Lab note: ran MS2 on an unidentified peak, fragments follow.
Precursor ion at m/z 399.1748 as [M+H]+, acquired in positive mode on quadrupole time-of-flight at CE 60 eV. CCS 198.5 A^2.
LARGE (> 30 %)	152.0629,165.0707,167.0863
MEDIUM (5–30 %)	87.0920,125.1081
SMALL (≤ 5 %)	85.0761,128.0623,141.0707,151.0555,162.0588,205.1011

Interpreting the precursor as [M+H]+ gives M = 399.1748 - 1.0073, i.e. 398.1675 Da.
Accurate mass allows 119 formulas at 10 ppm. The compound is C22H26N2O3S (+2.8 ppm, 11 rings plus double bonds).
Diagnostic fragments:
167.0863 C13H11+, loss of C9H16N2O3S
165.0707 C13H9+, loss of C9H18N2O3S
125.1081 C7H13N2+, loss of C15H14O3S
87.0920 C4H11N2+, loss of C18H16O3S
The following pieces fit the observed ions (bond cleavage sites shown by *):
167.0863 *C(c1ccccc1)c1ccccc1
165.0707 *C(c1ccccc1)c1ccccc1
87.0920 *N1CCN(*)CC1
All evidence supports C22H26N2O3S with the connectivity C1(N2CCN(C(=O)C(c3ccccc3)c3ccccc3)CC2)CCS(=O)(=O)C1.
Mirror-image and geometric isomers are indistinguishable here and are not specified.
